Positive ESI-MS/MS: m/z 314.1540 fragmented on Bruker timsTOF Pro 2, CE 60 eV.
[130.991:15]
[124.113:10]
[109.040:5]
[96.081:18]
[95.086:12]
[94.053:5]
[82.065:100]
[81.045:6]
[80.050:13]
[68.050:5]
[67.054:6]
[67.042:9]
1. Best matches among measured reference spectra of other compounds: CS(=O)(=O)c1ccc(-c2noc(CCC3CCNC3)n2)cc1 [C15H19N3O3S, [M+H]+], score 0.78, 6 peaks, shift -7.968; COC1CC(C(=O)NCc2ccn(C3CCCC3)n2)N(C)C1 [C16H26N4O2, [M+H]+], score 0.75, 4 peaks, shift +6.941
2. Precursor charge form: [M+H]+
3. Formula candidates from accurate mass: C14H23N3O3S (+2.3 ppm), C15H24NO4P (+7.8 ppm), C11H27N3O3S2 (-8.5 ppm); 33 CHNOPSFCl formulas within 10 ppm
4. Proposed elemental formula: C14H23N3O3S
5. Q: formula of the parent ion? C14H24N3O3S+
6. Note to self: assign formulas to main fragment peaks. 130.991 C3H3N2O2S+, 124.113 C8H14N+, 96.081 C6H10N+, 95.086 C7H11+, 82.065 C5H8N+, 80.050 C5H6N+, 67.054 C5H7+, 67.042 C4H5N+
7. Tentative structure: COCCn1cc(S(=O)(=O)N2CCC3(CCC3)CC2)cn1
